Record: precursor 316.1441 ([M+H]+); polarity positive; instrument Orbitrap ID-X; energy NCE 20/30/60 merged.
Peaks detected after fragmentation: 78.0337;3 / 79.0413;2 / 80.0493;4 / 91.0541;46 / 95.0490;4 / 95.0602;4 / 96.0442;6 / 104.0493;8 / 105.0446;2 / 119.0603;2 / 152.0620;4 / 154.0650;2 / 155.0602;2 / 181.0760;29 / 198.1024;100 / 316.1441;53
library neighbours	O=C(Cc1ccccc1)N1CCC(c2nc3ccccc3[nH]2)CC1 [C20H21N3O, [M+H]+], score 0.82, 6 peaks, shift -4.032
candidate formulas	C12H21N5O3S (+1.0 ppm), C20H17N3O (-1.1 ppm), C13H14FN9 (+3.8 ppm), C17H18FN3O2 (-4.7 ppm); 18 CHNOPSFCl formulas within 5 ppm
formula	C20H17N3O
fragments	198.1024 C12H12N3+, 181.0760 C12H9N2+, 104.0493 C7H6N+, 91.0541 C7H7+, 80.0493 C5H6N+
diagnostic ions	91.0541 = benzyl/tropylium
smiles	C(=NNC(=O)Cc1ccccc1)(c1ccccc1)c1cccnc1
